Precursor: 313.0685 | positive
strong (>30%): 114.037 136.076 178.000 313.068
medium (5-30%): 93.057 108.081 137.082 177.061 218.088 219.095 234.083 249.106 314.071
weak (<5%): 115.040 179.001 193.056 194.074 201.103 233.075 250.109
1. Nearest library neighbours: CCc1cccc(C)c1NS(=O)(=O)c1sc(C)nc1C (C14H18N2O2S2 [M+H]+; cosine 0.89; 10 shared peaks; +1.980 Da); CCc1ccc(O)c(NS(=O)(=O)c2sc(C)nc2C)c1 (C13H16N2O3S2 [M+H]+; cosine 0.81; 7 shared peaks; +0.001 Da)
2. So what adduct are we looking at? [M+H]+
3. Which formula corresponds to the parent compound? C13H16N2O3S2
4. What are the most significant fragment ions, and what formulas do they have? 178.000 C5H8NO2S2+, 136.076 C8H10NO+, 114.037 C5H8NS+, 108.081 C7H10N+, 93.057 C6H7N+
5. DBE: 7
6. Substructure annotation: methoxy; aniline nitrogen; sulfonamide; benzene ring; thiazole
7. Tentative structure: COc1cc(C)ccc1NS(=O)(=O)c1sc(C)nc1C
8. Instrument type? Bruker timsTOF Pro 2
9. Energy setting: 20 eV
10. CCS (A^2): 166.8
